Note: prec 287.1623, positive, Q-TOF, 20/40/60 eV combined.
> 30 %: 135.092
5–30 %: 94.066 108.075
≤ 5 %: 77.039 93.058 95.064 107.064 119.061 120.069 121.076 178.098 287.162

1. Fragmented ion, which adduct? [M+H]+
2. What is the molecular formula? C14H18N6O
3. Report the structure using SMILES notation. Cn1cc2c(n1)CCCC2NC(=O)c1cn(C2CC2)nn1
4. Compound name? 1-cyclopropyl-N-(2-methyl-4,5,6,7-tetrahydro-2H-indazol-4-yl)-1H-1,2,3-triazole-4-carboxamide
